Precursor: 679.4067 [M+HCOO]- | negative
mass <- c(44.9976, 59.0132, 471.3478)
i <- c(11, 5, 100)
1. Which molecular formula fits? C36H58O9
2. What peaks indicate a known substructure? 59.0132 = acetate or sugar cross-ring ion
3. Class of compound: Prenol lipids
4. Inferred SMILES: CC1(C)CCC2(C(=O)OC3OC(CO)C(O)C(O)C3O)CCC3(C)C(=CCC4C5(C)CCC(O)C(C)(CO)C5CCC43C)C2C1
5. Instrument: Orbitrap ID-X
6. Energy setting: NCE 60
